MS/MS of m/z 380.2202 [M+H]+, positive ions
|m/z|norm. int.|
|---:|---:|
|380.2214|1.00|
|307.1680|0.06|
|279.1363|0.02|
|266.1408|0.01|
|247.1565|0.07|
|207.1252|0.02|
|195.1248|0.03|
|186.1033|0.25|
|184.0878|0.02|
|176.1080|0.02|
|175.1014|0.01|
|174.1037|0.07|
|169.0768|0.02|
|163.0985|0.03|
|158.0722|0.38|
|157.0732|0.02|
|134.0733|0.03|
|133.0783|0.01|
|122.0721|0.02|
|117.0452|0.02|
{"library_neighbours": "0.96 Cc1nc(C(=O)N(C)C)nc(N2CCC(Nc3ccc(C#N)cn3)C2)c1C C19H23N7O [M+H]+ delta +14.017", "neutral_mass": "379.2121", "formula": "C20H25N7O", "groups": "amide; nitrile; pyridine; pyrrolidine; pyrimidine", "smiles": "Cc1ccc(C#N)c(NC2CCN(c3nc(C(=O)N(C)C)nc(C)c3C)C2)n1", "name": "4-[(3R)-3-[(3-cyano-6-methylpyridin-2-yl)amino]pyrrolidin-1-yl]-N,N,5,6-tetramethylpyrimidine-2-carboxamide", "instrument": "Bruker timsTOF Pro 2", "collision_energy": "stepped 20/40/60 eV", "ccs": "191.9"}
